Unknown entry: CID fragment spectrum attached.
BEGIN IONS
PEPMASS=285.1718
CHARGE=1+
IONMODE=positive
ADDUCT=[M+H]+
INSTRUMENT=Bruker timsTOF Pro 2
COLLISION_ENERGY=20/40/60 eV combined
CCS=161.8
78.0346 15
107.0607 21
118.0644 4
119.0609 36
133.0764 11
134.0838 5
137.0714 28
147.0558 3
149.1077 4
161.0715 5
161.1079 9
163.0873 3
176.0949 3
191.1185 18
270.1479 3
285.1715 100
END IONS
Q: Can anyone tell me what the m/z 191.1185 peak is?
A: C11H15N2O+
Q: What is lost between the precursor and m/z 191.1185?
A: C5H6N2
Q: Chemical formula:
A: C16H20N4O
Q: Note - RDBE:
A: 9
Q: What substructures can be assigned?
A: methoxy; pyridine; pyrrolidine
Q: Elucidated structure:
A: COc1cccnc1N1CCC(CNc2ccccn2)C1
